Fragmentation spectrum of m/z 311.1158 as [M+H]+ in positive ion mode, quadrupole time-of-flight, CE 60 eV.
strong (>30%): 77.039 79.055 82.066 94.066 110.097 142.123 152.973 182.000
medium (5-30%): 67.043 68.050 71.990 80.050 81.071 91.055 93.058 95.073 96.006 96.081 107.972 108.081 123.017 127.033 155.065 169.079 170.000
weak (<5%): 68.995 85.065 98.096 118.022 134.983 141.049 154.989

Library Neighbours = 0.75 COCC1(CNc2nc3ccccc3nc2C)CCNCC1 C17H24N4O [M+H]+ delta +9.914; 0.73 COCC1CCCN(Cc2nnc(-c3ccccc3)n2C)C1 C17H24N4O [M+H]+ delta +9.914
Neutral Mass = 310.1075
Formula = C11H17F3N4OS
Smiles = COCC1(CNc2nnc(C(F)(F)F)s2)CCNCC1
